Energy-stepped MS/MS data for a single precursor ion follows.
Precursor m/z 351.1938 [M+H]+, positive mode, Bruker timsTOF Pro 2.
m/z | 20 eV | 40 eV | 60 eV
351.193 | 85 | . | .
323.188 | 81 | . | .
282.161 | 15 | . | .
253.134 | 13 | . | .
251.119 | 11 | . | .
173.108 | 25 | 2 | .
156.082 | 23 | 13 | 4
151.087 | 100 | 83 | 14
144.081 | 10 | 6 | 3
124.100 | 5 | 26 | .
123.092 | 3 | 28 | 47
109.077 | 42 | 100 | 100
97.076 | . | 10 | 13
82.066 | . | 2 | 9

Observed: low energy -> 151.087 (C8H11N2O+) base peak; high energy -> 109.077 (C6H9N2+) base peak.
{"fragments": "151.087 C8H11N2O+; 124.100 C7H12N2+; 123.092 C7H11N2+; 109.077 C6H9N2+; 97.076 C5H9N2+", "formula": "C19H22N6O", "smiles": "Cc1nn(C)cc1CCC(=O)N1CC(n2cc(-c3ccccc3)nn2)C1"}
